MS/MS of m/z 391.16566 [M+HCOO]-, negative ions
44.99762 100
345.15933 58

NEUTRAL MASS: 346.1681
CANDIDATE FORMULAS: C12H20F2N8O2 (-0.8 ppm), C12H28FN2O6P (+1.6 ppm), C22H22N2O2 (-1.9 ppm), C9H27ClN8O2S (+2.4 ppm), C14H24ClFN6O (-2.8 ppm); 25 CHNOPSFCl formulas within 5 ppm
FORMULA: C22H22N2O2
PRECURSOR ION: C23H23N2O4-
FRAGMENTS: 345.15933 C22H21N2O2-
NAME: 4-[(3,4-dimethylphenoxy)methyl]-N-(pyridin-3-ylmethyl)benzamide
SMILES: c1cncc(CNC(=O)c2ccc(COc3ccc(C)c(C)c3)cc2)c1
INSTRUMENT: Orbitrap ID-X
COLLISION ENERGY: NCE 20%
